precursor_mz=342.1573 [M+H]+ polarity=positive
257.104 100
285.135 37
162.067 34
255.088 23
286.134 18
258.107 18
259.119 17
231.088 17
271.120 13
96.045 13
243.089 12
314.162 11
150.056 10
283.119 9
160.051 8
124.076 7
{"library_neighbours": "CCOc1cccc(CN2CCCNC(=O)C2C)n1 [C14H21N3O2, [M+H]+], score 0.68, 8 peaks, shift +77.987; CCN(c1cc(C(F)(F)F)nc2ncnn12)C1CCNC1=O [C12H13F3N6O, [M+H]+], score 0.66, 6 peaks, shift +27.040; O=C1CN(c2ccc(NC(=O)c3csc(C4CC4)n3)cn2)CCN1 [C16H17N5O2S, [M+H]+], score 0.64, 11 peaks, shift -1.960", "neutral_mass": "341.1488", "formula": "C17H19N5O3", "name": "2-cyclobutyl-N-[6-(3-oxopiperazin-1-yl)pyridin-3-yl]-1,3-oxazole-4-carboxamide", "smiles": "O=C1CN(c2ccc(NC(=O)c3coc(C4CCC4)n3)cn2)CCN1", "instrument": "Bruker timsTOF Pro 2", "collision_energy": "40 eV", "ccs": "193.6"}
